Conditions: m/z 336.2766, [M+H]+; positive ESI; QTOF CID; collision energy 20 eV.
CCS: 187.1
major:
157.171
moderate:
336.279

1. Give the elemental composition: C18H33N5O
2. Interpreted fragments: 157.171 C9H21N2+
3. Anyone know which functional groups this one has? tertiary amine; urea; pyrazole
4. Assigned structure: Cc1nn(C(C)C)c(C)c1NC(=O)N1CCCN(CC(C)C)CC1
